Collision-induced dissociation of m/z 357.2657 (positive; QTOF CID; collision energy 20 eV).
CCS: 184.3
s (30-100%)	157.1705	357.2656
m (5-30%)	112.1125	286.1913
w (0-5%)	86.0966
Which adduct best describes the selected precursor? [M+H]+
Which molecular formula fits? C21H32N4O
Assigned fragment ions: 286.1913 C17H24N3O+; 157.1705 C9H21N2+; 112.1125 C7H14N+
Neutral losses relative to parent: C4H9N (pyrrolidine) to 286.1913
Which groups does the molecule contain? tertiary amine, urea, benzene ring, indole, pyrrolidine
Report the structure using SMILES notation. CCN(CCCN1CCCC1)C(=O)NCCc1c[nH]c2cc(C)ccc12
